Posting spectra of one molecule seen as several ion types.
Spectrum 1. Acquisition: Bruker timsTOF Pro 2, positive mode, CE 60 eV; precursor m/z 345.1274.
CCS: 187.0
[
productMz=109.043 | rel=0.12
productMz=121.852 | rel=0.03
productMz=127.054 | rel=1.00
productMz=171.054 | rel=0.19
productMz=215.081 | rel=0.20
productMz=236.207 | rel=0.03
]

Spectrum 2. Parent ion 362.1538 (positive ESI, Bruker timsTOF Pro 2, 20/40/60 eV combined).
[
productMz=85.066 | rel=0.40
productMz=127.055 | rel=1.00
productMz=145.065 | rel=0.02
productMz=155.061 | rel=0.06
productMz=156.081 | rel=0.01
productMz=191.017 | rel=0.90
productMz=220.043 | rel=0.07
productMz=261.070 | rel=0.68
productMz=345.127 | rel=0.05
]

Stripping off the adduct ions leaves 344.1201 from 345.1274 as [M+H]+; 344.1200 from 362.1538 as [M+NH4]+.
Which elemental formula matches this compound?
C18H20N2O3S
Annotate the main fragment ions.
from the [M+NH4]+ precursor, 261.070 C13H13N2O2S+; 220.043 C11H10NO2S+; 191.017 C10H7O2S+; 127.055 C10H7+; 85.066 C5H9O+
Structural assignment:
N#CCCN(C1CCOCC1)S(=O)(=O)c1ccc2ccccc2c1
